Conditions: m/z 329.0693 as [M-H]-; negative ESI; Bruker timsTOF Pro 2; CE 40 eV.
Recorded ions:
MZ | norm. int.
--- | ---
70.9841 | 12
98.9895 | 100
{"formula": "C13H13F3N4OS", "groups": "amide, thioether, benzene ring, trifluoromethyl", "smiles": "CN(CC(F)(F)F)C(=O)c1ccc(CSc2nnc[nH]2)cc1"}
